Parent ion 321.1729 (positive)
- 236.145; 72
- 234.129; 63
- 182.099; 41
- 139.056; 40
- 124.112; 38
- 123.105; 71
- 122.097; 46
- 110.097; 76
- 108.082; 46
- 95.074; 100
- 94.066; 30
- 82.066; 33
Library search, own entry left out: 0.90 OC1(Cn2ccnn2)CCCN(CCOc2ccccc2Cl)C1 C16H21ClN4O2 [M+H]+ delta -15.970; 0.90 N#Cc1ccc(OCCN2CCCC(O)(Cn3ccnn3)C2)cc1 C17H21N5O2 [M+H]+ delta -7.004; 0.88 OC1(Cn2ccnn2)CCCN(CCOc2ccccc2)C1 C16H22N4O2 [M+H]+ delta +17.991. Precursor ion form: [M+H]+. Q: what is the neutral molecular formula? C16H21FN4O2. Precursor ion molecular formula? C16H22FN4O2+. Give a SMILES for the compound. OC1(Cn2ccnn2)CCCN(CCOc2ccccc2F)C1. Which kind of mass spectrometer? Bruker timsTOF Pro 2. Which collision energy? 40 eV. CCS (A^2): 170.5.
